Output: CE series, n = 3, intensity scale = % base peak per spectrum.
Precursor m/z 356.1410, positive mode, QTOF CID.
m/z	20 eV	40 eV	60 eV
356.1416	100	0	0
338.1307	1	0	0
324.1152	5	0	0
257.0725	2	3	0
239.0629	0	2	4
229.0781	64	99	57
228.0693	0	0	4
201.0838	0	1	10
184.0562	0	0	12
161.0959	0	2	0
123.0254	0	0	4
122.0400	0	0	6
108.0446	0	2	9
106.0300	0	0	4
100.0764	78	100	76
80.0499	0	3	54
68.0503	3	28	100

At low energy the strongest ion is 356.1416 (C19H19FN3O3+), but at high energy 68.0503 (C4H6N+) outgrows it.
Ionization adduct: [M+H]+. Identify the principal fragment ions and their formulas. 229.0781 C13H10FN2O+; 184.0562 C12H7FN+; 100.0764 C5H10NO+; 80.0499 C5H6N+; 68.0503 C4H6N+. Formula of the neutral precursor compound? C19H18FN3O3. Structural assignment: COC1CNC(C(=O)Nc2ccc3nc(-c4ccc(F)cc4)oc3c2)C1.
